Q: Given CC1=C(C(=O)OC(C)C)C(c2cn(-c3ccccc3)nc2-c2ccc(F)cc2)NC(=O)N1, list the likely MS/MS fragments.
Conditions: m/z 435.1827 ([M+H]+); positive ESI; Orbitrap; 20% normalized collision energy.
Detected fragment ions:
	435.1855 | 100 C24H24FN4O3+
	393.1384 | 13 C21H18FN4O3+
	239.0993 | 8 C15H12FN2+
	392.1793 | 4 C23H23FN3O2+
	197.0929 | 4 C9H13N2O3+
	155.0457 | 3 C6H7N2O3+
	350.1319 | 3 C20H17FN3O2+
	332.1212 | 2 C20H15FN3O+
